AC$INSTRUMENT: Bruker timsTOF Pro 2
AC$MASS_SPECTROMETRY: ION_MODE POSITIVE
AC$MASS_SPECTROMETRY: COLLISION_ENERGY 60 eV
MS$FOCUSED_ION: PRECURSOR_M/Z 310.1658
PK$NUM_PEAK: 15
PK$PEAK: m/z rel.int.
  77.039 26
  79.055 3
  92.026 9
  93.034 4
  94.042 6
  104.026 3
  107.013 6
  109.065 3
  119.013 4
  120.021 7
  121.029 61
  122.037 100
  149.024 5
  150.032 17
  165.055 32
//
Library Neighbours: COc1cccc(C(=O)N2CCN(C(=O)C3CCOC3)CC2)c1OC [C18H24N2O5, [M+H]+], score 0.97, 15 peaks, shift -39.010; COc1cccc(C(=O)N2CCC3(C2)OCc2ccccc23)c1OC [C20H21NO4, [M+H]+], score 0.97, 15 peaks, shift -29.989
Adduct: [M+H]+
Neutral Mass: 309.1576
Candidate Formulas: C16H23NO5 (+2.9 ppm), C15H24N3O2P (-6.8 ppm), C17H24FNOS (+7.3 ppm), C16H24ClN3O (-7.3 ppm), C11H21F2N5O3 (-8.8 ppm); 19 CHNOPSFCl formulas within 10 ppm
Formula: C16H23NO5
Rdbe: 6
Smiles: COc1cccc(C(=O)NC(C)(C)C(C)(C)C(=O)O)c1OC
Name: 3-[(2,3-dimethoxyphenyl)formamido]-2,2,3-trimethylbutanoic acid
